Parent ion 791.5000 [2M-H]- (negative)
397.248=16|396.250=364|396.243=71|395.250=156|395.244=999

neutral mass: 396.2525
formula: C23H32N4O2
rdbe: 10
instrument: Bruker timsTOF Pro 2
collision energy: 20 eV
ccs: 283.4
